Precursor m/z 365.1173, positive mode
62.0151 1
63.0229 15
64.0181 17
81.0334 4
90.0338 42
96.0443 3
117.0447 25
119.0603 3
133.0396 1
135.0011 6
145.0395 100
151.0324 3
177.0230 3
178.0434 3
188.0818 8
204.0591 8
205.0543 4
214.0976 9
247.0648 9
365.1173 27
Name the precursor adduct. [M+H]+
Formulas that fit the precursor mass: C10H20N8O3S2 (+0.1 ppm), C12H23F2O8P (+0.4 ppm), C14H22Cl2F4N2 (+1.1 ppm), C18H16N6OS (-1.7 ppm), C15H22FO7P (+3.6 ppm); 63 CHNOPSFCl formulas within 5 ppm
Identify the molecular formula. C18H16N6OS
Fragment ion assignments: 247.0648 C11H11N4OS+; 214.0976 C12H12N3O+; 145.0395 C8H5N2O+; 117.0447 C7H5N2+; 64.0181 C4H2N+
What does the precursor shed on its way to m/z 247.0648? C7H6N2
Anyone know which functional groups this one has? amide, pyridine, piperazine, thiophene, imidazole, pyrimidine
Proposed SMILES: C1CN(C(=O)c2cnc3ccccn23)CCN1c1ncnc2ccsc12
MS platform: Orbitrap ID-X, MSn scans merged into one pseudo-MS2
CE: NCE 20/40/45/60 merged
